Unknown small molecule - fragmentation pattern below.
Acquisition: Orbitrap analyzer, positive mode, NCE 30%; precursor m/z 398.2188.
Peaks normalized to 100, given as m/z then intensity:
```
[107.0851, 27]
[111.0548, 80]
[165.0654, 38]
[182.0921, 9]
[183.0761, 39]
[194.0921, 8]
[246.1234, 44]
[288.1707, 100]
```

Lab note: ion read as [M+H]+, so M = 398.2188 - 1.0073 = 397.2115 Da.
Mass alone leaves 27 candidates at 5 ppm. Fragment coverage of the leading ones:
C21H27N5O3 +0.3 ppm, 100%
C16H28ClN9O +2.5 ppm, 100%
C18H28FN5O4 -2.5 ppm, 100%
C15H28N9O2P +2.9 ppm, 100%
Rather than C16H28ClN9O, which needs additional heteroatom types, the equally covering C21H27N5O3 is selected (+0.3 ppm, RDBE 11).
Fragment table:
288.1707 C16H22N3O2+, loss of C5H6N2O
246.1234 C13H16N3O2+, loss of C8H12N2O
165.0654 C8H9N2O2+, loss of C13H19N3O
111.0548 C5H7N2O+, loss of C16H21N3O2
107.0851 C8H11+, loss of C13H17N5O3
Which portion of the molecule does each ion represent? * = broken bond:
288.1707 *CC12CCCC1CN(C(=O)c1ccc(=O)n(C(C)C)n1)C2
165.0654 *C(=O)c1ccc(=O)n(C(C)C)n1
111.0548 *Oc1ncc(C)cn1
The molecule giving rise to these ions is Cc1cnc(OCC23CCCC2CN(C(=O)c2ccc(=O)n(C(C)C)n2)C3)nc1 (C21H27N5O3).
